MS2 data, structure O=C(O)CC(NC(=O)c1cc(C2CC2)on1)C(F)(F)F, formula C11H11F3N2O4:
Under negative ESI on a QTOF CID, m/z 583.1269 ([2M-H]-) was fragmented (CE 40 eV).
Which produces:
108.045 100 C6H6NO-
141.994 2 C5HFNO3-
162.000 13
182.007 18 C5H3F3NO3-
291.060 47 C11H10F3N2O4-
